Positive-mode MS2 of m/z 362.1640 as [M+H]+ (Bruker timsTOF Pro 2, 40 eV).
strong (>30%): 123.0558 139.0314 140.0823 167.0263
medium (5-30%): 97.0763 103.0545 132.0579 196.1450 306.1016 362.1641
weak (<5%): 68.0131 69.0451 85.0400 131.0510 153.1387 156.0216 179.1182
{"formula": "C19H24ClN3O2", "smiles": "CCc1c(C(=O)NC2CCOc3c(Cl)cccc32)cnn1CC(C)C"}
